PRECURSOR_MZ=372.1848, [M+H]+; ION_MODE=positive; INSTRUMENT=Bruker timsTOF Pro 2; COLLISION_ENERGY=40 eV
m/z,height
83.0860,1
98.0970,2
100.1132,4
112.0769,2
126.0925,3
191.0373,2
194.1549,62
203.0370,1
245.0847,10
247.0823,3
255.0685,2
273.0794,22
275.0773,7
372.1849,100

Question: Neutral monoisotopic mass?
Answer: 371.1764
Question: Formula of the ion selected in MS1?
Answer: C21H27ClN3O+
Question: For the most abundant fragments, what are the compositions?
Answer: 273.0794 C15H14ClN2O+, 245.0847 C14H14ClN2+, 194.1549 C12H20NO+, 126.0925 C7H12NO+, 100.1132 C6H14N+
Question: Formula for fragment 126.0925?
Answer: C7H12NO+
Question: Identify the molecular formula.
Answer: C21H26ClN3O
Question: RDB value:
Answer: 10
Question: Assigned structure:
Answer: O=C(C1CCN(c2ccnc3cc(Cl)ccc23)CC1)N1CCCCCC1
